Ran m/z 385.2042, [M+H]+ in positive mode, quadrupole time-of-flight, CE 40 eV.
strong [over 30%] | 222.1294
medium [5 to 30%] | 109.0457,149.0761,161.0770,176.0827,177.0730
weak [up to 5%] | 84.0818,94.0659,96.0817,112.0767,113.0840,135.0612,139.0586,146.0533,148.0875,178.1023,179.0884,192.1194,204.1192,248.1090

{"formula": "C21H25FN4O2", "rdbe": "11", "smiles": "Cc1c(-c2cc(CN3CCC(CO)(Cc4ccc(F)cc4)C3)on2)cnn1C"}
